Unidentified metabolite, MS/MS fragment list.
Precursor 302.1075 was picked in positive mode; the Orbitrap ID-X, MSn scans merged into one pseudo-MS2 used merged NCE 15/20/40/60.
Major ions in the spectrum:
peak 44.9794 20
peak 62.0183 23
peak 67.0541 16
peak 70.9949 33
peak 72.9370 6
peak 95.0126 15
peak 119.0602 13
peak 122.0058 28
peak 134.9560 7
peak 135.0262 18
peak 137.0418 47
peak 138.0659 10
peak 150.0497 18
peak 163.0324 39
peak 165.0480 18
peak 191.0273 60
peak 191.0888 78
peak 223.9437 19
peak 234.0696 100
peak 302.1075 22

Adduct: [M+H]+
Formula: C14H15N5OS
Smiles: Cc1nc(-n2cccc2)sc1C(=O)NCCn1cccn1
